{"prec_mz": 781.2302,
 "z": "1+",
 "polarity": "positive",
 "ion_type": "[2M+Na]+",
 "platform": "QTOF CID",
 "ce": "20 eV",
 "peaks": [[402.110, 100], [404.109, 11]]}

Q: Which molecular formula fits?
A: C17H21N3O5S
